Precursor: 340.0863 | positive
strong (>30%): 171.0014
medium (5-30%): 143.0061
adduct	[M+H]+
neutral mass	339.0786
formula	C15H15ClFN3O3
smiles	Cc1cc(C(=O)N2CCCC3(C2)NC(=O)NC3=O)c(Cl)cc1F
instrument	Bruker timsTOF Pro 2
collision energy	40 eV
ccs	172.4
